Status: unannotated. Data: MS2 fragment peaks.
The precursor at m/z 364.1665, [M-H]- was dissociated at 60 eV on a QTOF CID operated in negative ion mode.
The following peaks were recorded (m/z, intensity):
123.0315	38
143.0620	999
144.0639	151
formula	C21H23N3O3
name	rac-2-(furan-3-yl)-N-[(1R,2R)-2-hydroxy-4-[(2-phenyl-1H-imidazol-1-yl)methyl]cyclopentyl]acetamide
smiles	O=C(Cc1ccoc1)NC1CC(Cn2ccnc2-c2ccccc2)CC1O
